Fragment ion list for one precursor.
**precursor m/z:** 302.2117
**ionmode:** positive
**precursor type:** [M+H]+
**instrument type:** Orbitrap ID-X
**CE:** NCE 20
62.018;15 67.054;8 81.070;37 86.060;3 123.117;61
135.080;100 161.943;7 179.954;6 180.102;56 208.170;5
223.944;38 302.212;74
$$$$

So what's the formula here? C19H27NO2
Give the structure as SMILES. CCC(Oc1ccccc1)C(=O)NC(C)C1CC2CCC1C2
